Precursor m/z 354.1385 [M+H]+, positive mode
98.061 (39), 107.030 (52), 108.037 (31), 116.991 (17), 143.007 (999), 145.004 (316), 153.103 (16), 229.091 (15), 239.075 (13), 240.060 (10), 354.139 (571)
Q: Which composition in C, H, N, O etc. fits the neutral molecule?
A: C17H21ClFN3O2
Q: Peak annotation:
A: 143.007 C7H5ClF+; 107.030 C7H4F+; 98.061 C5H8NO+
Q: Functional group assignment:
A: amide, lactam, tertiary amine, benzene ring, pyrrolidine, aryl fluoride, aryl chloride
Q: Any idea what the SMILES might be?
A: O=C1CCCC(C(=O)NC2CCN(Cc3ccc(Cl)cc3F)C2)N1
Q: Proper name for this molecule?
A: (2R)-N-[(3R)-1-[(4-chloro-2-fluorophenyl)methyl]pyrrolidin-3-yl]-6-oxopiperidine-2-carboxamide
Q: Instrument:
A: Bruker timsTOF Pro 2
Q: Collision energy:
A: stepped 20/40/60 eV
Q: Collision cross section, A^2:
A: 184.9
